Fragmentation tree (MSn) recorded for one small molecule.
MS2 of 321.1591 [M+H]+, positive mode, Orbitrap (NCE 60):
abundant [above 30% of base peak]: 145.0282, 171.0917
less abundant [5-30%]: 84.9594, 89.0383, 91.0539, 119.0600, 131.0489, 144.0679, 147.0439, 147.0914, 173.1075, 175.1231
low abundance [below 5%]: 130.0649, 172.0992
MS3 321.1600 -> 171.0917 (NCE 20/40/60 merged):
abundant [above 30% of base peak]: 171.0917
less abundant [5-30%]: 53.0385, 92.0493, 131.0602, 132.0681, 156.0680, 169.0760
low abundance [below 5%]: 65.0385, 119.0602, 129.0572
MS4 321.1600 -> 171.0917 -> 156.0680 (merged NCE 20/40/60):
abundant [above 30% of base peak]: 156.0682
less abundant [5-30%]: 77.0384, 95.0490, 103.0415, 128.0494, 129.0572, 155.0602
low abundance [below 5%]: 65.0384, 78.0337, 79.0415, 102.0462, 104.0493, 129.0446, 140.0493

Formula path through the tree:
C20H21N2O2+ -(C9H10O2)-> C11H11N2+ -(CH3)-> C10H8N2+
- What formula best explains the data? C20H20N2O2
- Propose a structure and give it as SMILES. O=C(Nc1ccccc1N1CCCCC1)c1cc2ccccc2o1
